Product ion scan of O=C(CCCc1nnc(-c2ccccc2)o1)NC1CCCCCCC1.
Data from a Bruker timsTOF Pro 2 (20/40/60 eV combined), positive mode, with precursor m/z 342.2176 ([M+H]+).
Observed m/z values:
strong (>30%): 187.087 [C11H11N2O+] 215.082 [C12H11N2O2+]
medium (5-30%): 105.034 342.218 [C20H28N3O2+]
weak (<5%): 77.039 [C6H5+] 104.050 119.061 [C7H7N2+] 232.109 [C12H14N3O2+]
